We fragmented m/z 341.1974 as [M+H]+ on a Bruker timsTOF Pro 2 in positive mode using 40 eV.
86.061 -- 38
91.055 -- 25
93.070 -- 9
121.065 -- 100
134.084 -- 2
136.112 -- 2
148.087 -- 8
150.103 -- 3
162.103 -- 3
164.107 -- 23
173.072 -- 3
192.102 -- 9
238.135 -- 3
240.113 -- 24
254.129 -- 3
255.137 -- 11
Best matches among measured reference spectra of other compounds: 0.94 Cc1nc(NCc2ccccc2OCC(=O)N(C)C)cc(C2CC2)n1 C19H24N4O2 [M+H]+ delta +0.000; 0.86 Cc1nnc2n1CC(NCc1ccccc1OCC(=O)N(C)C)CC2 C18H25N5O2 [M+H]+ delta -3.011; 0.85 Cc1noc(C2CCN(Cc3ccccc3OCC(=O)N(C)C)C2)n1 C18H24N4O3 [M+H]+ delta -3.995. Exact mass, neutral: 340.1899. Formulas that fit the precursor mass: C19H24N4O2 (+0.6 ppm), C14H27F3N4S (-2.1 ppm), C15H20N10 (+8.5 ppm), C19H29FO2S (+8.5 ppm); 36 CHNOPSFCl formulas within 10 ppm. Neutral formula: C19H24N4O2. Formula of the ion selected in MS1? C19H25N4O2+. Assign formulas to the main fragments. 121.065 C8H9O+; 91.055 C7H7+; 86.061 C4H8NO+. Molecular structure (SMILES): CN(C)C(=O)COc1ccccc1CNc1ccnc(C2(C)CC2)n1. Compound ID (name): N,N-dimethyl-2-[2-({[2-(1-methylcyclopropyl)pyrimidin-4-yl]amino}methyl)phenoxy]acetamide.
